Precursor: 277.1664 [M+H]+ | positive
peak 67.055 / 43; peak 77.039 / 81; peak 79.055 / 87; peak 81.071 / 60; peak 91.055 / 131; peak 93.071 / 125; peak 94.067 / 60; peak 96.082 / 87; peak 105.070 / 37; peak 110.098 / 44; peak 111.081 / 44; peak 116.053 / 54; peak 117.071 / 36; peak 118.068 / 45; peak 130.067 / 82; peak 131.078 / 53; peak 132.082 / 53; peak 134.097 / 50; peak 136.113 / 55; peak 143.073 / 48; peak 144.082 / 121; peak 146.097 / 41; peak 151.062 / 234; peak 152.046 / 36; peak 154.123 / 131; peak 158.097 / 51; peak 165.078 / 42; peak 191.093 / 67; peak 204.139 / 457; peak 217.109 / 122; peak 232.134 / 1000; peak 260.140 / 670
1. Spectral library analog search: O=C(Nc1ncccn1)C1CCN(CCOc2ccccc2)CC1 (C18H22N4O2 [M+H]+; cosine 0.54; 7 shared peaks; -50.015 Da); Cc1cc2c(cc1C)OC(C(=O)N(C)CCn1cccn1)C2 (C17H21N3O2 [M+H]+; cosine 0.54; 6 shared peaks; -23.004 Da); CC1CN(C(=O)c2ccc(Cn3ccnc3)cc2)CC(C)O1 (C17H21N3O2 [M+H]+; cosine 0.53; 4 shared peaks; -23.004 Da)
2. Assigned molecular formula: C14H20N4O2
3. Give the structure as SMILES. NC(=O)c1ccc(N2CCCC3(CCCCO3)C2)nn1
4. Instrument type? Bruker timsTOF Pro 2
5. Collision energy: 40 eV
6. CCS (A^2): 164.9
